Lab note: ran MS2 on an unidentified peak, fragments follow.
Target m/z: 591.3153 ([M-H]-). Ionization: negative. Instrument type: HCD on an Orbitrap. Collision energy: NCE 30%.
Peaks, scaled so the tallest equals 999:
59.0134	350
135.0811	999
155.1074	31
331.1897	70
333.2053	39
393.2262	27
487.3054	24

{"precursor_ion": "C32H47O10-", "fragments": "333.2053 C20H29O4-; 331.1897 C20H27O4-; 155.1074 C9H15O2-; 135.0811 C9H11O-; 59.0134 C2H3O2-", "formula": "C32H48O10", "rdbe": "9", "groups": "carboxylic acid; ester; ketone; alcohol", "smiles": "CC(=O)OC(C)(C)CCC(=O)C(C)(O)C1C(O)CC2(C)C3CC=C(C(C)(C)C(=O)O)C(CC(=O)O)C3(C)C(=O)CC12C"}
